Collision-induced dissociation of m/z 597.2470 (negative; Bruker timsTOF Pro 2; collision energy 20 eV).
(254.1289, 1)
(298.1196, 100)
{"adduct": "[2M-H]-", "neutral_mass": "299.1270", "formula": "C16H17N3O3", "fragments": "298.1196 C16H16N3O3-", "smiles": "Cc1ccc(NC(=O)c2cnn3c2CCCC3)cc1C(=O)O"}
